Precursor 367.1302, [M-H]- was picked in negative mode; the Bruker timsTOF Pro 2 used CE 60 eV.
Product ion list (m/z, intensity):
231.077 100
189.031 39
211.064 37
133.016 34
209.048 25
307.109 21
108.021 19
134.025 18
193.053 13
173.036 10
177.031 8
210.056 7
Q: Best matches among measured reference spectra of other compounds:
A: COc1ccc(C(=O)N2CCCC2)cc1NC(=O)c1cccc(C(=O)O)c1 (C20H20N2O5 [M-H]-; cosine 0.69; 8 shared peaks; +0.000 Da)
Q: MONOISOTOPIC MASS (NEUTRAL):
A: 368.1372
Q: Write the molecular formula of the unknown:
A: C20H20N2O5
Q: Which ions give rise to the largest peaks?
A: 231.077 C12H11N2O3-; 211.064 C13H9NO2-; 189.031 C9H5N2O3-
Q: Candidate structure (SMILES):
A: COc1ccc(C(=O)N2CCCC2)cc1NC(=O)c1ccc(C(=O)O)cc1
